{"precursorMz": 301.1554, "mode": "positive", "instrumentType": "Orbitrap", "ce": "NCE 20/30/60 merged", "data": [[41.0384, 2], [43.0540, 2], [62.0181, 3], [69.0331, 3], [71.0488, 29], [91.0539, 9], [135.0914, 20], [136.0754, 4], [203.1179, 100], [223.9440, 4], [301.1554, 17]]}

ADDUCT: [M+H]+
FORMULA: C17H20N2O3
SMILES: O=C(Nc1ccc2c(c1)N(C(=O)C1CCCO1)CC2)C1CC1
